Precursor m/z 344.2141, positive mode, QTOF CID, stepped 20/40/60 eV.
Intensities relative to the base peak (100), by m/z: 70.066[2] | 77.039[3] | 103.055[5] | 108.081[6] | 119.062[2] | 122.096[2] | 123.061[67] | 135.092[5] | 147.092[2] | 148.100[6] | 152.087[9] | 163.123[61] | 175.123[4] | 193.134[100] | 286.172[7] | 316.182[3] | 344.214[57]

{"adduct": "[M+H]+", "formula": "C20H26FN3O", "smiles": "CCn1cnc2c1CCN(Cc1cccc(C)c1F)C21CCOCC1", "name": "1-ethyl-5-[(2-fluoro-3-methylphenyl)methyl]-1,5,6,7-tetrahydrospiro[imidazo[4,5-c]pyridine-4,4'-oxane]"}
